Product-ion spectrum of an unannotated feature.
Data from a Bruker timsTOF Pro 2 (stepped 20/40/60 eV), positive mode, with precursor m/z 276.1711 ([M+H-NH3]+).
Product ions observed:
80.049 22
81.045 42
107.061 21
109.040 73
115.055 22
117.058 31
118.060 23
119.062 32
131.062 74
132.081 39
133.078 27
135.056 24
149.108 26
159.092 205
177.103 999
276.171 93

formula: C15H24N4O2
smiles: CC(C)N(CC(N)=O)C(=O)c1c[nH]nc1C1CCCCC1
